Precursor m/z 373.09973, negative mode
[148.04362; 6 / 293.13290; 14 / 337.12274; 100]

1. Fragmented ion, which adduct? [M+Cl]-
2. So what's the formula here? C16H22N2O4S
3. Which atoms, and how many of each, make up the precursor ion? C16H22ClN2O4S-
4. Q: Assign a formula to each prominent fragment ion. 337.12274 C16H21N2O4S-; 293.13290 C15H21N2O2S-; 148.04362 C5H10NO2S-
5. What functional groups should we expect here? carboxylic acid; sulfonamide; benzene ring; piperidine
6. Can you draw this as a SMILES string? O=C(O)C1CCCN(S(=O)(=O)N(Cc2ccccc2)C2CC2)C1
7. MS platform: Orbitrap ID-X
8. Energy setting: 20% (normalized)
